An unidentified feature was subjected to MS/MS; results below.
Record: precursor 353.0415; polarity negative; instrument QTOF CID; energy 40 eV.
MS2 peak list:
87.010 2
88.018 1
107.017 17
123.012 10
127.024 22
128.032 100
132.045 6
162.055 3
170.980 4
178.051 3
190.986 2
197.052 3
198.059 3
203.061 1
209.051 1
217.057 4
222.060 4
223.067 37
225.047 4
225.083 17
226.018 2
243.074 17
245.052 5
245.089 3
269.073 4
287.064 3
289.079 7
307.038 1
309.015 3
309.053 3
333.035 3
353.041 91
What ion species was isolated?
[M-H]-
Uncharged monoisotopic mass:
354.0486
Which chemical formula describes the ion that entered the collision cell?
C15H11F2N2O4S-
What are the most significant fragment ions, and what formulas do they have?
333.035 C15H10FN2O4S-; 170.980 C6H2FNO2S-; 132.045 C8H6NO-; 128.032 C6H4F2N-
Label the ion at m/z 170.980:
C6H2FNO2S-
Which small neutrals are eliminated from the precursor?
FH (hydrogen fluoride) to 333.035
Anyone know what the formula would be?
C15H12F2N2O4S
How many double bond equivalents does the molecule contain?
10
Substructures:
aniline nitrogen, sulfonamide, carbamate, benzene ring, aryl fluoride
Which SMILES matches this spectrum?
O=C1OCCN1c1ccc(S(=O)(=O)Nc2ccc(F)cc2F)cc1
